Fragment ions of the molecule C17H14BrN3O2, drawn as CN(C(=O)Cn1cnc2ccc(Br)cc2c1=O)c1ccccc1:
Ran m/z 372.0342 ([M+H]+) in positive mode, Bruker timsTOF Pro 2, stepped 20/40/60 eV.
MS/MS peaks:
120.0812 | 100 (C8H10N+) / 372.0344 | 86 (C17H15BrN3O2+) / 91.0544 | 36 (C7H7+) / 148.0765 | 32 (C9H10NO+) / 224.9665 | 27 (C8H6BrN2O+) / 77.0388 | 8 (C6H5+) / 79.0544 | 6 (C6H7+) / 118.0657 | 5 (C8H8N+) / 146.0486 | 4 (C8H6N2O+) / 105.0573 | 4 (C7H7N+) / 104.0499 | 3 (C7H6N+) / 206.9557 | 2 (C8H4BrN2+) / 236.9668 | 2 (C9H6BrN2O+) / 207.9401 | 2 (C8H3BrNO+)
